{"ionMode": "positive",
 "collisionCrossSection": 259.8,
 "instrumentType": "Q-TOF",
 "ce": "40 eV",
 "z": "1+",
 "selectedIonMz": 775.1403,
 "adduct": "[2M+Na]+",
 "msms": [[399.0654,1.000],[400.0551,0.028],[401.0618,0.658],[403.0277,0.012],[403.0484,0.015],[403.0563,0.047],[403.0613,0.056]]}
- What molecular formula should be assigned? C19H18Cl2N2O2
